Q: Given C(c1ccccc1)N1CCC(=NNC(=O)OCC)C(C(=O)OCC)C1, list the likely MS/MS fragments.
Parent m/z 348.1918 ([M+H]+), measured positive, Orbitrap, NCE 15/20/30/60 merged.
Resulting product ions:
| m/z | rel. int. |
|---|---|
| 91.054 | 999 |
| 111.055 | 191 |
| 120.080 | 430 |
| 139.086 | 30 |
| 183.076 | 80 |
| 201.087 | 97 |
| 229.118 | 643 |
| 302.151 | 21 |
| 348.191 | 205 |
